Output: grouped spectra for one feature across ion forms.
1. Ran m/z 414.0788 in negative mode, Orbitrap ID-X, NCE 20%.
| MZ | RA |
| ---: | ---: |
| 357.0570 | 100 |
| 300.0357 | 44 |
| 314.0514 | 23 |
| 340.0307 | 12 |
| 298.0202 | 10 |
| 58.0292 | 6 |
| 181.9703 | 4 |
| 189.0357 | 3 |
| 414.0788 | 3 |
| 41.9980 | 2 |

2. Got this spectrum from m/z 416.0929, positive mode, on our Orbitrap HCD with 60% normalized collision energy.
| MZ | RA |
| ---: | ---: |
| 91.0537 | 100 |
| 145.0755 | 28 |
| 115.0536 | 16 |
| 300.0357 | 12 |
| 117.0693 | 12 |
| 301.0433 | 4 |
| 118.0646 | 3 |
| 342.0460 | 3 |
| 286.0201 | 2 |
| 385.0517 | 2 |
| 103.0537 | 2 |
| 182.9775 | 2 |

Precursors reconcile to 415.0861 from 414.0788 as [M-H]-; 415.0856 from 416.0929 as [M+H]+.
What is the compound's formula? C19H18ClN5O2S
Annotated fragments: from the [M+H]+ precursor, 342.0460 C17H13ClN3OS+; 300.0357 C15H11ClN3S+; 91.0537 C7H7+
Proposed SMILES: CNC(=O)NC(=O)CSc1nnc(Cc2ccccc2)n1-c1ccc(Cl)cc1
